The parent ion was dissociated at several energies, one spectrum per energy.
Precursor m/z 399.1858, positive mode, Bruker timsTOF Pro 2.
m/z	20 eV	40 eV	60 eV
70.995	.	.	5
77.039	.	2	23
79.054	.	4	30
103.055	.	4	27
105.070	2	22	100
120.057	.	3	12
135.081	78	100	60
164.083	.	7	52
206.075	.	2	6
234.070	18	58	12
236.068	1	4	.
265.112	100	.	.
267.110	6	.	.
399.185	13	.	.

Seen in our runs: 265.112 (C12H17N4OS+) tops the low-energy scan, 105.070 (C8H9+) tops the high-energy scan.
adduct: [M+H]+
fragments: 265.112 C12H17N4OS+, 234.070 C11H12N3OS+, 135.081 C9H11O+, 105.070 C8H9+, 103.055 C8H7+, 79.054 C6H7+, 77.039 C6H5+
formula: C21H26N4O2S
smiles: COc1ccccc1C(C)N(C)Cc1csc(-c2c(C)c(C)nn(C)c2=O)n1
